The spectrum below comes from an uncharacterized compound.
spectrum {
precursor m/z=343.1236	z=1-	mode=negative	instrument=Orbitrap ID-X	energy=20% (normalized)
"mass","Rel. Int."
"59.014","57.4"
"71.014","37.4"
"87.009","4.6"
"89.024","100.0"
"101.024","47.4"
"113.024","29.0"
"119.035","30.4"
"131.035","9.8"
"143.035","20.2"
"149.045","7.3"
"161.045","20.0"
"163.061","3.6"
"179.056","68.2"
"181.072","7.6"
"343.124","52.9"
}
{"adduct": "[M-H]-", "formula": "C12H24O11", "class": "Fatty Acyls / Fatty acyl glycosides", "np_class": "Carbohydrates / Saccharides / Disaccharides", "groups": "alcohol, glycoside", "smiles": "OCC(O)C(O)C(OC1OC(CO)C(O)C(O)C1O)C(O)CO"}
